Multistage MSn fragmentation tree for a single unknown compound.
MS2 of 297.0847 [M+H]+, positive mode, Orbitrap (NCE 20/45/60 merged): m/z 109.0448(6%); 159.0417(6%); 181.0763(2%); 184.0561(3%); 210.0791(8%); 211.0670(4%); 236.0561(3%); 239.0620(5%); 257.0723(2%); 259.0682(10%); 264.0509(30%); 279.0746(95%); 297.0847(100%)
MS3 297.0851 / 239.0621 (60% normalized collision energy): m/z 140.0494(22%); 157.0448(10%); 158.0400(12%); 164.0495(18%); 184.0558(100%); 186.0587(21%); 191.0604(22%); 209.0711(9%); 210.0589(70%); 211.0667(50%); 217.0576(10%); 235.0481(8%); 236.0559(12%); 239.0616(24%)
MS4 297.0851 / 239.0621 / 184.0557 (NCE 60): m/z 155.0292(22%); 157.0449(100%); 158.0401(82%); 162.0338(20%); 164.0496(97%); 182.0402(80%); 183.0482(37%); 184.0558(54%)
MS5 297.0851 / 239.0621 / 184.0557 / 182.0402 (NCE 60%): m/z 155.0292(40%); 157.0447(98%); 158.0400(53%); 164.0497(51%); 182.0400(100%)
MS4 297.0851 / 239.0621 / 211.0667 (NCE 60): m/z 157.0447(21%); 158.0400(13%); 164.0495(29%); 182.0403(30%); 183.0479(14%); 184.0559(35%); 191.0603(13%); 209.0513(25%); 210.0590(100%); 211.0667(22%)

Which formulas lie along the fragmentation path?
C14H12F3N2O2+, minus F2H4O gives C14H8FN2O+, minus C2HNO gives C12H7FN+, minus H2 gives C12H5FN+
C14H12F3N2O2+, minus F2H4O gives C14H8FN2O+, minus CO gives C13H8FN2+
{"formula": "C14H11F3N2O2", "smiles": "Cc1c(Nc2ncccc2C(=O)O)cccc1C(F)(F)F", "name": "Flunixin"}
